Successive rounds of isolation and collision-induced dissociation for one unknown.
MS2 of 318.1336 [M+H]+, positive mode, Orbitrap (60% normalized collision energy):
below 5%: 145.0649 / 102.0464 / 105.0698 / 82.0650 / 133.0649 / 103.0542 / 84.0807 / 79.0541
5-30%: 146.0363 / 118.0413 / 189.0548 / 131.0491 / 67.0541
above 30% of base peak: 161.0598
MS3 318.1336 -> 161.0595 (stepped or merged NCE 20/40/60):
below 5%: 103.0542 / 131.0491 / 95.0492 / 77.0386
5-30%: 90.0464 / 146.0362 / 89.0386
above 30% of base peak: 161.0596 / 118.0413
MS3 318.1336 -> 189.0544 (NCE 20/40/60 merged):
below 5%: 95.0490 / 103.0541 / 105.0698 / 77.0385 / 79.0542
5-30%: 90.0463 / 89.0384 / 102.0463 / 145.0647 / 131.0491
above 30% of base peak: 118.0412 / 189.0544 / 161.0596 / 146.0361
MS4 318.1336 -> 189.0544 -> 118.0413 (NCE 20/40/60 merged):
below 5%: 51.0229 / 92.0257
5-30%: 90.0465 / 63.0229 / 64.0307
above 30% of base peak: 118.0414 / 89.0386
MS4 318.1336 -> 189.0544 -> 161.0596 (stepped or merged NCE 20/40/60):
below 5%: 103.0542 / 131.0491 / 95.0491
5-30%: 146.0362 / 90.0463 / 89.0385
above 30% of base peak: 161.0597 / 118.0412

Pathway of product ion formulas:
C17H20NO5+ -(C7H11NO3)-> C10H9O2+
C17H20NO5+ -(C6H11NO2)-> C11H9O3+ -(C3H3O2)-> C8H6O+
C17H20NO5+ -(C6H11NO2)-> C11H9O3+ -(CO)-> C10H9O2+
1. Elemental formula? C17H19NO5
2. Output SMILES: COc1ccc2c(c1)C=C(C(=O)N1CCC(C(=O)O)CC1)CO2
3. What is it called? 1-(6-methoxy-2H-chromene-3-carbonyl)piperidine-4-carboxylic acid
